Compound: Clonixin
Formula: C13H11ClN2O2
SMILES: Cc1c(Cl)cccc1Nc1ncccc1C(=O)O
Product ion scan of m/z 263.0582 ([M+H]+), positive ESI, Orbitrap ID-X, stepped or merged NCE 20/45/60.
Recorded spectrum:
263.0590 | 100.0% "C13H12ClN2O2+" / 210.0795 | 73.9% "C13H10N2O+" / 245.0486 | 67.3% "C13H10ClN2O+"
181.0767 | 23.8% "C12H9N2+" / 209.0719 | 19.7% "C13H9N2O+" / 125.0156 | 15.2% "C7H6Cl+"
230.0252 | 14.8% "C12H7ClN2O+" / 182.0846 | 8.0% "C12H10N2+" / 89.0388 | 5.9% "C7H5+"
202.0300 | 2.7% "C11H7ClN2+" / 98.9998 | 2.2% / 180.0690 | 2.0% "C12H8N2+"
